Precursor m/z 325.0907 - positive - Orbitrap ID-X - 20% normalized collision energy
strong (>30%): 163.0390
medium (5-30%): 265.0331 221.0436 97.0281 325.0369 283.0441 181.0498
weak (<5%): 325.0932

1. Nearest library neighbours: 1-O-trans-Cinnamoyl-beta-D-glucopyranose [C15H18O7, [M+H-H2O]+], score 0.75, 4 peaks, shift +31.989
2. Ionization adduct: [M+NH4]+
3. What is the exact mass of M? 307.0569
4. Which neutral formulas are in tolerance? C9H14N3O7P (-0.2 ppm), C12H5N9O2 (+0.8 ppm), C7H8F3N9S (-2.2 ppm); 32 CHNOPSFCl formulas within 5 ppm
5. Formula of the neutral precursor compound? C9H14N3O7P
6. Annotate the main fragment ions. 97.0281 C5H5O2+
7. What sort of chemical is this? Pyrimidine nucleotides
8. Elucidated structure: Nc1ccn(C2CC(O)C(COP(=O)(O)O)O2)c(=O)n1
9. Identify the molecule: [(2R,3S,5R)-3-hydroxy-5-(2-hydroxy-4-iminopyrimidin-1-yl)oxolan-2-yl]methyl dihydrogen phosphate
10. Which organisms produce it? Escherichia coli
